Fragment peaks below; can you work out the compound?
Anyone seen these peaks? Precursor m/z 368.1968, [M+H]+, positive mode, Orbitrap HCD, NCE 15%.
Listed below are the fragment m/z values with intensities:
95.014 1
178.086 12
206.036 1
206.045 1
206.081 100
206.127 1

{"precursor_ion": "C21H26N3O3+", "fragments": "206.081 C11H12NO3+; 178.086 C10H12NO2+", "formula": "C21H25N3O3", "rdbe": "11", "groups": "amide; aniline nitrogen; benzene ring; piperidine; furan", "smiles": "CN1CCN(C(=O)C2CCCCN2C(=O)c2ccco2)Cc2ccccc21"}
